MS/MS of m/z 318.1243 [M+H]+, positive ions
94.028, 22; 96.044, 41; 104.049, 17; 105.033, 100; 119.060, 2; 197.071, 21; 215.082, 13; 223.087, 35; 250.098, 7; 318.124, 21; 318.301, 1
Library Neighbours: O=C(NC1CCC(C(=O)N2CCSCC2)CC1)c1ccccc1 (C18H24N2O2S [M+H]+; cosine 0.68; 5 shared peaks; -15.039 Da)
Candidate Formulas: C16H16FN3O3 (-1.7 ppm), C19H15N3O2 (+1.9 ppm), C11H16F5N3O2 (+2.4 ppm), C8H18ClF2N7O2 (-2.6 ppm), C9H22ClFN5O2P (-4.2 ppm); 28 CHNOPSFCl formulas within 5 ppm
Formula: C19H15N3O2
Diagnostic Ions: 105.033 = benzoyl
Groups: amide, benzene ring, furan
Smiles: O=C(NN=C(N=Cc1ccco1)c1ccccc1)c1ccccc1
Instrument: Orbitrap ID-X
Collision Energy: 20% (normalized)
